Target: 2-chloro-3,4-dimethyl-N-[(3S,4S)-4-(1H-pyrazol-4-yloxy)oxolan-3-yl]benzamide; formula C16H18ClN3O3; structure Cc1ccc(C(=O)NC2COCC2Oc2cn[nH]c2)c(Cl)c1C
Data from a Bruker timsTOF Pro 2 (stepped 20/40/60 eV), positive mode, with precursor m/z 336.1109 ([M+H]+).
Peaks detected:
77.039, 4 = C6H5+ / 103.055, 10 = C8H7+ / 139.032, 16 = C8H8Cl+ / 167.027, 100 = C9H8ClO+ / 236.084, 2 = C13H15ClNO+ / 336.111, 8 = C16H19ClN3O3+
